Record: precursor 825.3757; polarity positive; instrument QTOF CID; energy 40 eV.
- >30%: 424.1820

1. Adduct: [2M+Na]+
2. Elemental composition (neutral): C19H26F3N3O3
